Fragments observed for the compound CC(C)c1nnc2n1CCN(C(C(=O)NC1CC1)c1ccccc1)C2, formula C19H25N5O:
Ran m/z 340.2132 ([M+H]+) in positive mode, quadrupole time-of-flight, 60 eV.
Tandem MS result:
91.0547 999 C7H7+
103.0547 540 C8H7+
104.0586 425
124.0873 556 C6H10N3+
127.0548 249 C10H7+
128.0626 798 C10H8+
129.0704 505 C10H9+
130.0656 358 C9H8N+
138.1032 680 C7H12N3+
146.0971 340 C10H12N+
151.0987 757 C7H11N4+
165.1142 611 C8H13N4+
